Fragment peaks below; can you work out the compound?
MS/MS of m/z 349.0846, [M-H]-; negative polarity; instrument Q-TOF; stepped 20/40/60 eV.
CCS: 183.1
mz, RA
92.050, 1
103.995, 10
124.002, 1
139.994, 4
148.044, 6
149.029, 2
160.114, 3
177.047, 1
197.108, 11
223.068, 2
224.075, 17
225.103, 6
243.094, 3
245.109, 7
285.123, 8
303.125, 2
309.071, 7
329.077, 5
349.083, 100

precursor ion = C14H16F3N2O3S-
formula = C14H17F3N2O3S
rdbe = 6
smiles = O=C(NCC(F)(F)F)c1ccc(S(=O)(=O)NC2CCCC2)cc1
